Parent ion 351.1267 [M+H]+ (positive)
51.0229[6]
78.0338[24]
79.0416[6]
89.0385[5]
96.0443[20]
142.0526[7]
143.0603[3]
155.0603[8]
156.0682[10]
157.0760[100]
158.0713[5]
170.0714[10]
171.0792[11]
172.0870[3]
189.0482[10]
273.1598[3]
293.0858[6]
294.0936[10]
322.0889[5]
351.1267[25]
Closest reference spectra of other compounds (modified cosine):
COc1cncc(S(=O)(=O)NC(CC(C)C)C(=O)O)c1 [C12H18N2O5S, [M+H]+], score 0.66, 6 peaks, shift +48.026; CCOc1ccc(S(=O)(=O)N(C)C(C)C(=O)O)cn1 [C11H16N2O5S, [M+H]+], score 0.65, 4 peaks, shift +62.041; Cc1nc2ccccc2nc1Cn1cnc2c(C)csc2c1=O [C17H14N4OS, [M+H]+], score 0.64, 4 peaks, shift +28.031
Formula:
C19H18N4OS
Determine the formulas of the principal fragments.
322.0889 C17H14N4OS+; 293.0858 C16H13N4S+; 189.0482 C10H9N2S+; 89.0385 C7H5+; 79.0416 C5H5N+; 78.0338 C5H4N+
Chemical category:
Imidazopyridines
Elucidated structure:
CCOc1ccc(Nc2nc(-c3c(C)nc4ccccn34)cs2)cc1
Instrument:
Orbitrap ID-X, MSn scans merged into one pseudo-MS2
Energy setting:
merged NCE 20/40/60
